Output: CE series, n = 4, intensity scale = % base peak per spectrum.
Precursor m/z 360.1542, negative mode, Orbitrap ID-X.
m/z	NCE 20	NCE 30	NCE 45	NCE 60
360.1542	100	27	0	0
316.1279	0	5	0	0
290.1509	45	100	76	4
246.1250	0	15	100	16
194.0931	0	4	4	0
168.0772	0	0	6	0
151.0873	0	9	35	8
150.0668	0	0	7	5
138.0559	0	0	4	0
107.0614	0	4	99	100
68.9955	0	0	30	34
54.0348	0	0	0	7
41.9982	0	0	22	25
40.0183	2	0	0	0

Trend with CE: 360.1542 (C16H21F3N3O3-) dominant early, 107.0614 (C6H7N2-) dominant late.
Q: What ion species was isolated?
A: [M-H]-
Q: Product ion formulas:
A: 290.1509 C15H20N3O3-; 246.1250 C13H16N3O2-; 151.0873 C8H11N2O-; 107.0614 C6H7N2-; 68.9955 CF3-; 41.9982 CNO-
Q: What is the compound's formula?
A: C16H22F3N3O3
Q: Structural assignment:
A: CC1Cc2c(C(=O)NC3CCC(O)(C(F)(F)F)CC3)n[nH]c2C(C)O1
